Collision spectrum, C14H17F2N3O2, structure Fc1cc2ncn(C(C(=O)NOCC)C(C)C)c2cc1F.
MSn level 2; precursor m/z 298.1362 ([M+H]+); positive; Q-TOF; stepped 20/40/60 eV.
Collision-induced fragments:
{"mass_to_charge": [155.0420,298.1367,195.0736,128.0308,102.0916,116.0709,101.0198,74.0598,144.1021,167.0417,154.0341,135.0359,211.0560,168.0497,210.0960],
 "RelativeIntensity": [100,91,27,13,7,6,6,5,5,4,3,3,3,3,2],
 "label": ["C7H5F2N2+","C14H18F2N3O2+","C10H9F2N2+","","C5H12NO+","C5H10NO2+","","C3H8NO+","C7H14NO2+","C8H5F2N2+","C7H4F2N2+","C7H4FN2+","","C8H6F2N2+","C11H12F2N2+"]}
